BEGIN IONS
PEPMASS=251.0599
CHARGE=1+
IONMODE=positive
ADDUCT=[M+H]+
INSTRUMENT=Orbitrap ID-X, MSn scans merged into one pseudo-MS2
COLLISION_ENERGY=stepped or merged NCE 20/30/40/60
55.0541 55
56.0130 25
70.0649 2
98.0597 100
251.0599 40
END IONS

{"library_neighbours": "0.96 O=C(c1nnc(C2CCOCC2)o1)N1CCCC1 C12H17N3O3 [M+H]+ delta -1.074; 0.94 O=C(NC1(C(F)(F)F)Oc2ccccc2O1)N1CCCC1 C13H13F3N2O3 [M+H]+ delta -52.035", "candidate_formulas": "C10H10N4O2S (+0.7 ppm), C18H6N2 (-1.9 ppm), C6H13ClF2N2O4 (-2.3 ppm), C9H12ClFN2O3 (+2.3 ppm), C7H11FN4O3S (-3.9 ppm); 13 CHNOPSFCl formulas within 5 ppm", "formula": "C10H10N4O2S", "precursor_ion": "C10H11N4O2S+", "fragments": "98.0597 C5H8NO+, 56.0130 C2H2NO+, 55.0541 C4H7+", "smiles": "O=C(c1nnc(-c2cscn2)o1)N1CCCC1"}
